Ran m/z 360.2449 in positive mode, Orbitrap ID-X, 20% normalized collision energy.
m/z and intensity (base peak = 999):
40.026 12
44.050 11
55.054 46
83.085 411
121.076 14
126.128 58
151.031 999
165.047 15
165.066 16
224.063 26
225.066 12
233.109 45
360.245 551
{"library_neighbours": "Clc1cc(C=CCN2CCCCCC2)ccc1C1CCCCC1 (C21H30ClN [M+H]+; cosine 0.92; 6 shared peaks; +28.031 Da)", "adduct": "[M+H]+", "candidate_formulas": "C13H32ClF2N7 (+0.1 ppm), C23H34ClN (-1.0 ppm), C18H31F2N3O2 (-2.3 ppm), C19H35FNO2P (-3.7 ppm), C11H31F2N9S (-4.2 ppm); 11 CHNOPSFCl formulas within 5 ppm", "formula": "C23H34ClN", "fragments": "151.031 C9H8Cl+, 126.128 C8H16N+, 83.085 C6H11+", "groups": "tertiary amine, benzene ring, aryl chloride", "smiles": "CCN(CC=Cc1ccc(C2CCCCC2)c(Cl)c1)C1CCCCC1"}
